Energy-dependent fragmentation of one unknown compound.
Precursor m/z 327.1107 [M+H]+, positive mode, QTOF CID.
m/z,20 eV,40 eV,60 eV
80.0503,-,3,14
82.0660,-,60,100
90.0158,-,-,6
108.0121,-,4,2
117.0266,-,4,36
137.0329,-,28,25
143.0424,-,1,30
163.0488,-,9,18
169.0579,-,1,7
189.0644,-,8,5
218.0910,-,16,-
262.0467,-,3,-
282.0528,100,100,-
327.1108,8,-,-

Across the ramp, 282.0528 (C9H11F3N3O2S+) is the base peak at the low end and 82.0660 (C5H8N+) at the high end.
- Major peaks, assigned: 282.0528 C9H11F3N3O2S+; 218.0910 C9H11F3N3+; 163.0488 C6H6F3N2+; 137.0329 C4H4F3N2+; 82.0660 C5H8N+
- Molecular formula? C11H17F3N4O2S
- Annotation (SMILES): c1(C(F)(F)F)c[nH]c(C2CCN(S(=O)(=O)N(C)C)CC2)n1
